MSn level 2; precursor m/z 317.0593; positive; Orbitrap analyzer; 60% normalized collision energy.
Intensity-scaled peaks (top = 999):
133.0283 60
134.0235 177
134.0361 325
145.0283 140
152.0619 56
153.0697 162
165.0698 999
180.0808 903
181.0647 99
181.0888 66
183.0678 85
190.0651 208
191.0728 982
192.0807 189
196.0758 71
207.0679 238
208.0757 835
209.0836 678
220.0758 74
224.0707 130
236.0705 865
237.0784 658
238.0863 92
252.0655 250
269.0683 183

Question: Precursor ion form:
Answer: [M+H]+
Question: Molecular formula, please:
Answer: C15H12N2O4S
Question: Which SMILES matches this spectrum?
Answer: NS(=O)(=O)c1ccc(Nc2cc(=O)oc3ccccc23)cc1
